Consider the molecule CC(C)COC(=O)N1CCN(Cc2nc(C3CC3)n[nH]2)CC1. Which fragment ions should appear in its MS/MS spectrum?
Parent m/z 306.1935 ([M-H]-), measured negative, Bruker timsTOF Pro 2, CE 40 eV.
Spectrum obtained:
mz 121.0646 intens 100
mz 206.1418 intens 25 C10H16N5-
mz 306.1931 intens 23 C15H24N5O2-
mz 122.0737 intens 10 C6H8N3-
mz 71.0509 intens 4 C4H7O-
mz 163.0979 intens 3 C8H11N4-
